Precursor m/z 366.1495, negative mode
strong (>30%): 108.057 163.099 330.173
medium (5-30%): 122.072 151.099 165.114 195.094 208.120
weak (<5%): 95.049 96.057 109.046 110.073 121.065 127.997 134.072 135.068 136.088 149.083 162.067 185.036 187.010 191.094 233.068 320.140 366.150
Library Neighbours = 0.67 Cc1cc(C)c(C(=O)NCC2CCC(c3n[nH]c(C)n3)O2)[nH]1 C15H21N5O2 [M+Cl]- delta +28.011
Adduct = [M+Cl]-
Candidate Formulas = C9H26FN7O3S (-0.3 ppm), C17H30FNS2 (-0.8 ppm), C17H22FN5O (-2.2 ppm), C14H28F3NO2S (+2.5 ppm), C16H29NO4S (-4.9 ppm); 14 CHNOPSFCl formulas within 5 ppm
Formula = C17H22FN5O
Groups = amide; tertiary amine; benzene ring; pyrrolidine; aryl fluoride
Smiles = Cc1nc(C2CCN(CC(=O)NCc3ccc(C)c(F)c3)C2)n[nH]1
Instrument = Orbitrap ID-X, MSn scans merged into one pseudo-MS2
Collision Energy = stepped or merged NCE 15/20/40/60
